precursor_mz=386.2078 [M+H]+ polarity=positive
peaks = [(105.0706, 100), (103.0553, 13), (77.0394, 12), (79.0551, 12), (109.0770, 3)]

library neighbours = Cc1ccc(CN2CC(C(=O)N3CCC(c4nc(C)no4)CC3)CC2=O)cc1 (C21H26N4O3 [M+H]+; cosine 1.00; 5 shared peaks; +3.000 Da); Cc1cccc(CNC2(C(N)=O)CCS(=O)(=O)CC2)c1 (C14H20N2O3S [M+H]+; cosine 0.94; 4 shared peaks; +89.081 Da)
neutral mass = 385.2002
candidate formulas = C21H27N3O4 (+1.0 ppm), C14H24F5N7 (-2.1 ppm), C14H27ClF3N7 (+9.5 ppm), C11H31N9O2S2 (-9.6 ppm); 62 CHNOPSFCl formulas within 10 ppm
formula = C21H27N3O4
precursor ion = C21H28N3O4+
fragments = 109.0770 C6H9N2+, 105.0706 C8H9+, 103.0553 C8H7+, 79.0551 C6H7+, 77.0394 C6H5+
rdbe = 10
groups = carboxylic acid, amide, benzene ring, morpholine, pyrazole
smiles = Cc1ccc(Cn2nc(C)c(CCC(=O)N3CCOC(C(=O)O)C3)c2C)cc1
instrument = Bruker timsTOF Pro 2
collision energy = 60 eV
ccs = 188.6
